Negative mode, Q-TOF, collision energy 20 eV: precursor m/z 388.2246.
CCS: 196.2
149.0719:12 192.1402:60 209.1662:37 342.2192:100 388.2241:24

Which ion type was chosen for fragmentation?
[M+HCOO]-
Anyone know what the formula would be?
C20H29N3O2
Interpreted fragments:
342.2192 C20H28N3O2-, 209.1662 C12H21N2O-, 192.1402 C12H18NO-, 149.0719 C8H9N2O-
Deduced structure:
CC(NC(=O)CCNC(=O)NCc1ccccc1)C1CC2CCC1C2
